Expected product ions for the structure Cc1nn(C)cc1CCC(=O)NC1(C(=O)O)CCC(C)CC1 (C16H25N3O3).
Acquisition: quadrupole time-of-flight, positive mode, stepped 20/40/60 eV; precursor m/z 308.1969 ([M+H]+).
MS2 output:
M/Z, Intensity (%)
109.077, 100
112.113, 59
308.197, 53
151.087, 27
95.086, 14
262.191, 12
169.098, 8
158.119, 8
68.050, 3
